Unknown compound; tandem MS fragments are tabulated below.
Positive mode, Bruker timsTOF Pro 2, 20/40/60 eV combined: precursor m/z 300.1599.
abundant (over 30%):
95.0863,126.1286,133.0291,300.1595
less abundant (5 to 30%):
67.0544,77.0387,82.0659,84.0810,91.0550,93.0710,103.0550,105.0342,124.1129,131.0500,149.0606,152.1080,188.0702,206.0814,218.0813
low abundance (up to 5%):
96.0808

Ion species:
[M+H]+
Neutral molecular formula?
C18H21NO3
Groups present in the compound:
lactone; amide; benzene ring
Connectivity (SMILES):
CN(C(=O)CC1OC(=O)c2ccccc21)C(C1CC1)C1CC1
